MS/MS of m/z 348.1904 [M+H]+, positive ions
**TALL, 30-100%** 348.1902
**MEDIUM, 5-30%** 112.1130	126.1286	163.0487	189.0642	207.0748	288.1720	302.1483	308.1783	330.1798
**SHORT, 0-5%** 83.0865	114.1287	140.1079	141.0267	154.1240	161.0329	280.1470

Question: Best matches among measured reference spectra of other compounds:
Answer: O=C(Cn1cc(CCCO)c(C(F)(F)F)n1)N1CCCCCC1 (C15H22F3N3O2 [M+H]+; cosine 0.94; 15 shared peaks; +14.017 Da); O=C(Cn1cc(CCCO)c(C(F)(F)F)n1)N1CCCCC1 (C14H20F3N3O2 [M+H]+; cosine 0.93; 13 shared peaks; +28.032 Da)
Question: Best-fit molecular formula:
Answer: C16H24F3N3O2
Question: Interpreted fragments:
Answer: 330.1798 C16H23F3N3O+, 126.1286 C8H16N+, 112.1130 C7H14N+
Question: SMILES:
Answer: CC1CC(C)CN(C(=O)Cn2cc(CCCO)c(C(F)(F)F)n2)C1
Question: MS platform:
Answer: Bruker timsTOF Pro 2
Question: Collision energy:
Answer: 20/40/60 eV combined
Question: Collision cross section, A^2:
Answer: 183.3
